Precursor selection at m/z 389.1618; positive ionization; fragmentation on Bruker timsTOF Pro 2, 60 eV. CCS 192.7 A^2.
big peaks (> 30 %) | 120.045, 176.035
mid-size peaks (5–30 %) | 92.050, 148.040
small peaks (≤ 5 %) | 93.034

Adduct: [M+H]+
Formula: C22H20N4O3
Smiles: o1c(=O)n(C)c2cccc(C(=O)Nc3cc(CC4CC4)nn3-c3ccccc3)c12
